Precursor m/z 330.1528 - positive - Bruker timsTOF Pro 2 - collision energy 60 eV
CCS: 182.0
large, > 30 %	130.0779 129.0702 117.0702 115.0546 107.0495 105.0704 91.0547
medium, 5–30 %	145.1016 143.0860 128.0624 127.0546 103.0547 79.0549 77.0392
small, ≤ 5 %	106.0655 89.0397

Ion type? [M+H]+
Which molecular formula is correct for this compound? C19H23NO2S
SMILES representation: CS(=O)(=O)c1ccc(CNC2CCc3ccccc3CC2)cc1
Which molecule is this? N-[(4-methanesulfonylphenyl)methyl]-6,7,8,9-tetrahydro-5H-benzo[7]annulen-7-amine
